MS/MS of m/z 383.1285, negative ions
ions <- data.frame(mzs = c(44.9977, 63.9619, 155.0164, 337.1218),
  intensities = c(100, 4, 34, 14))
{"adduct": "[M+HCOO]-", "candidate_formulas": "C16H22N2O4S (+0.8 ppm), C24H18O2 (-1.1 ppm), C9H17ClF2N10 (+2.6 ppm), C19H18F4O (+2.7 ppm), C18H24Cl2N2 (-4.0 ppm); 35 CHNOPSFCl formulas within 5 ppm", "formula": "C16H22N2O4S", "smiles": "C1CN(C(=O)CNC(C)=O)CCC1S(=O)(=O)Cc1ccccc1", "instrument": "Orbitrap ID-X", "collision_energy": "NCE 20%"}
